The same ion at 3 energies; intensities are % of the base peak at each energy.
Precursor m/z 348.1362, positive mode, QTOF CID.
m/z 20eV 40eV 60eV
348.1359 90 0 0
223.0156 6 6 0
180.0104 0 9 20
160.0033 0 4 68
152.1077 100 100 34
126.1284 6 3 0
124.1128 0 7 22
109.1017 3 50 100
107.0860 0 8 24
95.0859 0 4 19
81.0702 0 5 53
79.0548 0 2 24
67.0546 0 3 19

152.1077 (C9H14NO+) rules the low-energy spectrum, and 109.1017 (C8H13+) rules the high-energy one.
Q: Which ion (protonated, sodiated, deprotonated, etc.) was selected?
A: [M+H]+
Q: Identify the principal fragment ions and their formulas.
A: 180.0104 C6H5F3NS+, 152.1077 C9H14NO+, 124.1128 C8H14N+, 109.1017 C8H13+, 107.0860 C8H11+, 95.0859 C7H11+, 81.0702 C6H9+, 79.0548 C6H7+
Q: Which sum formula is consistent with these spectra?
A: C15H20F3N3OS
Q: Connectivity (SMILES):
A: O=C(NCCc1nc(C(F)(F)F)cs1)N1CCC2CCCCC21
